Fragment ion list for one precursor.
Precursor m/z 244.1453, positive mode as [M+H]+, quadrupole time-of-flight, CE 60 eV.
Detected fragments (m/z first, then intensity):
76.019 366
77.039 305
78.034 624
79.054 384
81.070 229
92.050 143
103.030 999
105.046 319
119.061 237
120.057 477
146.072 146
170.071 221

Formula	C14H17N3O
Groups	nitrile, pyridine, morpholine
Smiles	N#Cc1cccnc1N1CCOC2(CCCC2)C1
Name	2-{6-oxa-9-azaspiro[4.5]decan-9-yl}pyridine-3-carbonitrile
